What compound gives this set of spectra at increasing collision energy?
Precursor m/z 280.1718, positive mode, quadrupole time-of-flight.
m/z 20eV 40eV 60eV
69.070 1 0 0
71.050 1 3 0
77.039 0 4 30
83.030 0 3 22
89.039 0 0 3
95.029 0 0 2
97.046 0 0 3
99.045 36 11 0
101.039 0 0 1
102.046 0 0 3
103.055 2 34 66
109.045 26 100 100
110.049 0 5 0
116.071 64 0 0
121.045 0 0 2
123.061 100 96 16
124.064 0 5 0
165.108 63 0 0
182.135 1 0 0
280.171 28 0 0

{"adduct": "[M+H]+", "fragments": "165.108 C11H14F+; 116.071 C5H10NO2+; 109.045 C7H6F+; 99.045 C5H7O2+", "formula": "C16H22FNO2", "smiles": "CC(C)(C)C(NC(=O)C1CCOC1)c1cccc(F)c1"}
